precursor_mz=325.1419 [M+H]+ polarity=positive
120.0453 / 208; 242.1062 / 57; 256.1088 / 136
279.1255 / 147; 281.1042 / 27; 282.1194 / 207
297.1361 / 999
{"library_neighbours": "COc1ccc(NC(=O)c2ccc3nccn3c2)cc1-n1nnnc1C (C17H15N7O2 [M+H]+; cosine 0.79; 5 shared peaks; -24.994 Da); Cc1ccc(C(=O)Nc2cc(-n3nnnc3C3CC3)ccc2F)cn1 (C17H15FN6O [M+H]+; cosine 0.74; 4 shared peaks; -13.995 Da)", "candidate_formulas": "C13H25FN2O2S2 (+1.5 ppm), C16H16N6O2 (+3.5 ppm), C15H26ClFO2S (+6.2 ppm); 49 CHNOPSFCl formulas within 10 ppm", "formula": "C16H16N6O2", "fragments": "120.0453 C7H6NO+", "smiles": "n1cc(C(=O)Nc2ccc(OC)c(-n3nnnc3C)c2)ccc1C", "instrument": "Bruker timsTOF Pro 2", "collision_energy": "20 eV", "ccs": "173.6"}
